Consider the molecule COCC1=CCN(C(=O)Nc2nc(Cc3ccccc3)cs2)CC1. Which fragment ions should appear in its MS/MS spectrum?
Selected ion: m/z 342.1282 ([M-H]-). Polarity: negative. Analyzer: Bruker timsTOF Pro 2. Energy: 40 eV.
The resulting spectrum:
[92.0495/4  94.0674/100  97.9954/54  120.0426/4  147.0240/7  147.0278/13  156.1290/2  162.0646/9  174.0358/5  189.0486/61  189.0610/8  215.0296/6  312.1186/5]
CCS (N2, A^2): 266.2
